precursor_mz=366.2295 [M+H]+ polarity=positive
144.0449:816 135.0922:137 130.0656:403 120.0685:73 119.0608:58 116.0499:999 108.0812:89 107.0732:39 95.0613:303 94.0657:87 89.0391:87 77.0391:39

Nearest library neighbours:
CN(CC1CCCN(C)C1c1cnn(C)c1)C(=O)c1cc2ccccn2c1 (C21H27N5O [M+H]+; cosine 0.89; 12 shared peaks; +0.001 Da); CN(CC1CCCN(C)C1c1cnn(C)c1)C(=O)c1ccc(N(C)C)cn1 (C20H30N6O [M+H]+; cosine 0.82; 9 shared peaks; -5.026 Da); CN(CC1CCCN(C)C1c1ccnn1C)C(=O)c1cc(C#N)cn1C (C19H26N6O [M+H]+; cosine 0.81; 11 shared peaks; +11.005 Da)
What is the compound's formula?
C21H27N5O
Canonical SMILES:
CN(CC1CCCN(C)C1c1cnn(C)c1)C(=O)c1cccc2cc[nH]c12
Which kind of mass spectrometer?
Bruker timsTOF Pro 2
Collision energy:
60 eV
CCS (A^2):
191.2
